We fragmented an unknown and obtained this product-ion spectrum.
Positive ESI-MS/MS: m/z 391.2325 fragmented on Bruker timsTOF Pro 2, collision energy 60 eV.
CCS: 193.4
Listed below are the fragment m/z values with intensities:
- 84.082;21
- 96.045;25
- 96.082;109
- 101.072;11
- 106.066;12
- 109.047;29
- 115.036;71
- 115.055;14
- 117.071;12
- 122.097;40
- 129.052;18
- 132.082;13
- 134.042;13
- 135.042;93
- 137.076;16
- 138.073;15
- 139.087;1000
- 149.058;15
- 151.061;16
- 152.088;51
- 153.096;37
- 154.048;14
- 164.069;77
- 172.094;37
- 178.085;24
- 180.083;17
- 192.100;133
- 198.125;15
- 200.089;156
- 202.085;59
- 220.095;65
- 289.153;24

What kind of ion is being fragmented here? [M+H]+
Which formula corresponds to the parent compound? C18H29F3N4O2
Connectivity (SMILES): N1(C(=O)NC2CCN(CC(=O)NC)CC2)CCC(C(F)(F)F)C2(CCC2)C1
